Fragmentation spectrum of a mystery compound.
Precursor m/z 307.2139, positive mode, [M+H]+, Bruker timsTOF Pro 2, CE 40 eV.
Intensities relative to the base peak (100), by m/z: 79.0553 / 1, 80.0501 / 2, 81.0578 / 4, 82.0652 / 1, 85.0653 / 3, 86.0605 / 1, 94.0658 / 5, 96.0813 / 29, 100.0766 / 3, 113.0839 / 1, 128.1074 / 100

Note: [M+H]+ assumed; M = 307.2139 - 1.0073 = 306.2066 Da.
Exam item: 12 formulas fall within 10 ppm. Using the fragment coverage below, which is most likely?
C13H27FN4O3 -0.3 ppm, 100%
C16H26N4O2 +3.4 ppm, 100%
C9H23FN10O +8.5 ppm, 100%
Coverage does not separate C16H26N4O2 from C13H27FN4O3; the formula is C16H26N4O2 (+3.4 ppm, RDBE 6).
With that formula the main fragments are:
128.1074 C7H14NO+, loss of C9H13N3O
100.0766 C5H10NO+, loss of C11H17N3O
96.0813 C6H10N+, loss of C10H17N3O2
94.0658 C6H8N+, loss of C10H19N3O2
81.0578 C5H7N+, loss of C11H20N3O2
Which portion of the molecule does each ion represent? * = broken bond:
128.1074 *CC1CC(OC)CN1C
96.0813 *CC1CC(*)CN1C
94.0658 *Cc1cccnc1
81.0578 *C1CC(*)N(C)C1
With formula C16H26N4O2, the structure that explains the spectrum is COC1CC(CN(C)CC(=O)NCc2cccnc2)N(C)C1.
